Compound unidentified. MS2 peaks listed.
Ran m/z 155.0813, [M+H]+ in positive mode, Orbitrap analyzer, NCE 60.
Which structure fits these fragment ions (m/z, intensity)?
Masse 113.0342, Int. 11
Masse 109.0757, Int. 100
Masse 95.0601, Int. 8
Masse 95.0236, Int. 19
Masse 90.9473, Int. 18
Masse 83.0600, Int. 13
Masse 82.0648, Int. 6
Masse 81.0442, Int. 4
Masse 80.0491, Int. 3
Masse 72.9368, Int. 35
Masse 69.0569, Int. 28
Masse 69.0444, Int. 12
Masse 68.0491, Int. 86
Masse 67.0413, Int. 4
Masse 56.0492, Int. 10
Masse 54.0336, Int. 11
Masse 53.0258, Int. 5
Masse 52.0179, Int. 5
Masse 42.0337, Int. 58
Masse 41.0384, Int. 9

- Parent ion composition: C7H11N2O2+
- What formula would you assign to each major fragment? 109.0757 C6H9N2+; 95.0601 C5H7N2+; 95.0236 C4H3N2O+; 83.0600 C4H7N2+; 81.0442 C4H5N2+
- Name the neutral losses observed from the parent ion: CH2O2 (formic acid (or H2O + CO)) to 109.0757; C2H4O2 (acetic acid) to 95.0601; C3H6O2 (C3H6O2 (methyl acetate or propionic acid)) to 81.0442
- Molecular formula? C7H10N2O2
- Structure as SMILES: Cc1n[nH]c(C)c1CC(=O)O
